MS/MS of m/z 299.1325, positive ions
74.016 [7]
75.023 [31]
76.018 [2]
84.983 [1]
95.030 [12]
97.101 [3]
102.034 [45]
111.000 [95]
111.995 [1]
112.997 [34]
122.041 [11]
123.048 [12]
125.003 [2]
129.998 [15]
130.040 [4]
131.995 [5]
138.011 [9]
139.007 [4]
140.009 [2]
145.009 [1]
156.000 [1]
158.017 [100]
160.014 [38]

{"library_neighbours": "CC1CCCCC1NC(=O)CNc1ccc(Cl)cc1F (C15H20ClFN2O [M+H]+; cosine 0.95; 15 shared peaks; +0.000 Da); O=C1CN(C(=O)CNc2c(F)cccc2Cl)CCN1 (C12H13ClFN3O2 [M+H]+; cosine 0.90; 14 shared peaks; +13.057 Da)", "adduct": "[M+H]+", "candidate_formulas": "C15H20ClFN2O (+1.4 ppm), C13H25ClFO2P (-4.2 ppm), C16H23FS2 (+9.1 ppm), C11H24FN2O2PS (-9.4 ppm), C8H19FN6O3S (+9.7 ppm); 32 CHNOPSFCl formulas within 10 ppm", "formula": "C15H20ClFN2O", "rdbe": "6", "smiles": "CC1CCC(NC(=O)CNc2ccc(Cl)cc2F)CC1", "name": "2-[(4-chloro-2-fluorophenyl)amino]-N-(4-methylcyclohexyl)acetamide", "instrument": "Bruker timsTOF Pro 2", "collision_energy": "60 eV", "ccs": "175.4"}
